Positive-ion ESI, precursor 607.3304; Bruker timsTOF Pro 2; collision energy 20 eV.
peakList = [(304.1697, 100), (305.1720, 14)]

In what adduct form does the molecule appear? [2M+H]+. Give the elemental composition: C13H25N3O3S. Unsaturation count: 3.
